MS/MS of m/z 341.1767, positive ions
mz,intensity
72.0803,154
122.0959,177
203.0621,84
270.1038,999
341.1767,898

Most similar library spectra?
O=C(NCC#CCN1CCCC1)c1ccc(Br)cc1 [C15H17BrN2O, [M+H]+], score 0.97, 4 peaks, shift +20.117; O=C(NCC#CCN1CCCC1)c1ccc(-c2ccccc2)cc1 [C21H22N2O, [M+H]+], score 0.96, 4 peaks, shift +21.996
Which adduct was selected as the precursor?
[M+H]+
What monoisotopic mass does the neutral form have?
340.1699
Formulas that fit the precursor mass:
C15H26F2O6 (-0.9 ppm), C11H22F6N4O (-1.0 ppm), C19H21FN4O (-1.5 ppm); 23 CHNOPSFCl formulas within 5 ppm
What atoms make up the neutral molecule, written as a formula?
C19H21FN4O
PRECURSOR_FORMULA:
C19H22FN4O+
List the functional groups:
amide; tertiary amine; benzene ring; pyrrolidine; pyrazole; aryl fluoride; alkyne
Report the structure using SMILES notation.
Cn1nc(-c2ccc(F)cc2)cc1C(=O)NCC#CCN1CCCC1
Which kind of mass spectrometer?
Orbitrap ID-X
Energy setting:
NCE 20
